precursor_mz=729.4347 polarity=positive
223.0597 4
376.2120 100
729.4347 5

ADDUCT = [2M+Na]+
NEUTRAL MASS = 353.2216
FORMULA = C20H27N5O
SMILES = CC1(C)C2CCC1(C)C(NC(=O)NCc1nncn1-c1ccccc1)C2
INSTRUMENT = Bruker timsTOF Pro 2
COLLISION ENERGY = stepped 20/40/60 eV
CCS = 282.9
